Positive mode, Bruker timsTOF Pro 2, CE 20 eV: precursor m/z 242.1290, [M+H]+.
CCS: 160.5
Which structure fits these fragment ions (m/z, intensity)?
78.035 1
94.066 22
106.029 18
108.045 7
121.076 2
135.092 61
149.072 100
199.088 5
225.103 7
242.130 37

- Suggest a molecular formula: C14H15N3O
- Proposed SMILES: CC1c2cccn2CCN1C(=O)c1cccnc1
